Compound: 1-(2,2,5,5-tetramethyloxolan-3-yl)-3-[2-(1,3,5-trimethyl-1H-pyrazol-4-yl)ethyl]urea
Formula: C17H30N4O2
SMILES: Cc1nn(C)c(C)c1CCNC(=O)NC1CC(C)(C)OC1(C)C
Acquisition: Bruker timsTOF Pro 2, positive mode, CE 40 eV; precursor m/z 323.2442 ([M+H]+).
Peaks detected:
# 30-100%
137.108 / 180.114
# 5-30%
109.102 / 126.129
# 0-5%
154.135 / 88.076 / 86.097
